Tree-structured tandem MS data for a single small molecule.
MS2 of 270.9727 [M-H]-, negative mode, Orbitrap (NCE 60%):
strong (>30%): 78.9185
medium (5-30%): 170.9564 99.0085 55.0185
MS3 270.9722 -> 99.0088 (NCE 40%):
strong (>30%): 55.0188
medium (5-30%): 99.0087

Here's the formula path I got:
C9H8BrN2O3- -(C5H5BrN2)-> C4H3O3-
Q: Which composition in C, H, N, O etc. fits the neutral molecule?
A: C9H9BrN2O3
Q: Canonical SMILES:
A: O=C(O)CCC(=O)Nc1ccc(Br)cn1
Q: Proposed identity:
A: Bikinin
